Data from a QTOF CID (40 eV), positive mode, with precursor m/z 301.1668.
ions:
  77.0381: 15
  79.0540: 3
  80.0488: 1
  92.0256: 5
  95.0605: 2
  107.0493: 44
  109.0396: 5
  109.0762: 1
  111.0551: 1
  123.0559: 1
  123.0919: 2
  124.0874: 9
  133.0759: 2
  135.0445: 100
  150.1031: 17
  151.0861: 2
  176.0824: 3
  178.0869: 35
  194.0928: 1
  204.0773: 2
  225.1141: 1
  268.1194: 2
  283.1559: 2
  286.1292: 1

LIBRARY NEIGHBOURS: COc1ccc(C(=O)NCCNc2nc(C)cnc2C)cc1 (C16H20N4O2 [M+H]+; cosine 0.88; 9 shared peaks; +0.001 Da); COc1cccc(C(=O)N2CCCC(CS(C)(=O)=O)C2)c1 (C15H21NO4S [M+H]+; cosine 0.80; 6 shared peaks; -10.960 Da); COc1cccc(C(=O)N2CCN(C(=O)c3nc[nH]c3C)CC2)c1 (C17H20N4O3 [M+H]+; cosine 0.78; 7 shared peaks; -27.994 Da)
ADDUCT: [M+H]+
FORMULA: C16H20N4O2
PRECURSOR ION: C16H21N4O2+
FRAGMENTS: 178.0869 C10H12NO2+, 150.1031 C8H12N3+, 135.0445 C8H7O2+, 124.0874 C6H10N3+, 107.0493 C7H7O+, 77.0381 C6H5+
DIAGNOSTIC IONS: 135.0445 = methylenedioxybenzyl or methoxybenzoyl, 77.0381 = phenyl
RDBE: 9
SMILES: COc1cccc(C(=O)NCCNc2nc(C)cnc2C)c1
